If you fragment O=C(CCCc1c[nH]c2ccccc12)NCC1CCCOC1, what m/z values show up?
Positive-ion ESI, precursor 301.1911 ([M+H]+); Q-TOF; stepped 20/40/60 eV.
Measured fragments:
above 30% of base peak: [130.0659, 186.0925, 301.1918]
5-30%: [116.1076, 143.0739, 144.0815, 158.0978, 167.0740, 168.0815]
below 5%: [81.0706, 170.1181]
Collision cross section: 165.4
